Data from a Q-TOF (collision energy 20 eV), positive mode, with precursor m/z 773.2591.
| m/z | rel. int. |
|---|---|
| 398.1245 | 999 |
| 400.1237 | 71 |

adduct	[2M+Na]+
formula	C19H22ClN3O3
